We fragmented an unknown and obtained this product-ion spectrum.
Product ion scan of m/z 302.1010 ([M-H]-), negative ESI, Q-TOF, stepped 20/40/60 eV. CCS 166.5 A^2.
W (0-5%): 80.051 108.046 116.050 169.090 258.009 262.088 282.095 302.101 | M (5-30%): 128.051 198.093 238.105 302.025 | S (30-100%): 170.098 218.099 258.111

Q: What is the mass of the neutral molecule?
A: 303.1082
Q: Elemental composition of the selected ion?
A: C14H15F3NO3-
Q: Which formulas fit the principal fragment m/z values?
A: 258.111 C13H15F3NO-, 238.105 C13H14F2NO-, 218.099 C13H13FNO-, 198.093 C13H12NO-, 128.051 C6H7FNO-, 80.051 C5H6N-
Q: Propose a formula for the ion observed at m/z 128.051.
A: C6H7FNO-
Q: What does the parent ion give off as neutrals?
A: CO2 (carbon dioxide) to 258.111
Q: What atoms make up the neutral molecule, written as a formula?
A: C14H16F3NO3
Q: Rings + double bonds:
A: 6
Q: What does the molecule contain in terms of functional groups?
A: carboxylic acid, amide, benzene ring, trifluoromethyl
Q: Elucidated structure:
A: CC(C)(CC(F)(F)F)C(=O)Nc1cccc(CC(=O)O)c1
